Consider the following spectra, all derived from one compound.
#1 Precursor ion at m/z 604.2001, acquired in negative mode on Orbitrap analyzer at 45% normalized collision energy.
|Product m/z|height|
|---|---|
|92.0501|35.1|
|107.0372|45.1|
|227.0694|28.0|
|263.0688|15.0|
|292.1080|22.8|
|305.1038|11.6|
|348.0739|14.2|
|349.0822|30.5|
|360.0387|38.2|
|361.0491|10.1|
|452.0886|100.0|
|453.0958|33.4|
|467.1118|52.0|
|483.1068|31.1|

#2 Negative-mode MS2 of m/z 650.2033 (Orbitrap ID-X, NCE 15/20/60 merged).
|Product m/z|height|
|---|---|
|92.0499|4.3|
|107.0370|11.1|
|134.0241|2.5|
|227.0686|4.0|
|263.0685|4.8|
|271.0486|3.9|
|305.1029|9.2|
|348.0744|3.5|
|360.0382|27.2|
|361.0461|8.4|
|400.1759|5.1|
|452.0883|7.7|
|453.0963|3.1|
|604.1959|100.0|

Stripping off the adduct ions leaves 605.2074 from 604.2001 as [M-H]-, 605.2051 from 650.2033 as [M+HCOO]-.
formula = C32H27F4N5O3
fragments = from the [M-H]- precursor, 305.1038 C17H13N4O2-; 92.0501 C6H6N-
smiles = c1cc(-n2c(C(C)N(Cc3cccnc3)C(=O)Cc3ccc(F)c(C(F)(F)F)c3)nc3ncccc3c2=O)ccc1OCC
